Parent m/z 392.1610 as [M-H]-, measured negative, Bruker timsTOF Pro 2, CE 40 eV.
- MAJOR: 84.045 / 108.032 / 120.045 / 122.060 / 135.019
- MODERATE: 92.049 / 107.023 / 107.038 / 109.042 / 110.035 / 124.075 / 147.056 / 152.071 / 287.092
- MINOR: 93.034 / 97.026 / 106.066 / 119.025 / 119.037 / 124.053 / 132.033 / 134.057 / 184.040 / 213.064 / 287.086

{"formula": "C22H23N3O4", "smiles": "O=C(Nc1ccc(OCCc2ccccc2)nc1)N1CCOC(c2ccco2)C1", "name": "2-(furan-2-yl)-N-[6-(2-phenylethoxy)pyridin-3-yl]morpholine-4-carboxamide"}
